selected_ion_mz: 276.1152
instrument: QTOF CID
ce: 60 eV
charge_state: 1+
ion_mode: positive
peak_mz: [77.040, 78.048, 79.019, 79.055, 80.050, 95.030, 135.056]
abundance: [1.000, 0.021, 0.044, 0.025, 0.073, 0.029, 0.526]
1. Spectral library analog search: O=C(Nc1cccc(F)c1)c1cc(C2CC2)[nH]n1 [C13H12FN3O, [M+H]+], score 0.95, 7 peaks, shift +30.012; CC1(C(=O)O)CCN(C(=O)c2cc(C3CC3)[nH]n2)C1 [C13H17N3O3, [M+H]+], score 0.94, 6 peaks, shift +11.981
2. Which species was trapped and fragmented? [M+H]+
3. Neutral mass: 275.1070
4. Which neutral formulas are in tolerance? C11H15F2N3O3 (-0.8 ppm), C14H14FN3O2 (+3.3 ppm), C11H18FN3O2S (-8.9 ppm), C7H11F2N9O (+8.9 ppm); 23 CHNOPSFCl formulas within 10 ppm
5. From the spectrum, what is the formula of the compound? C14H14FN3O2
6. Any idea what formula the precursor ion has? C14H15FN3O2+
7. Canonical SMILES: COc1ccc(NC(=O)c2cc(C3CC3)[nH]n2)cc1F
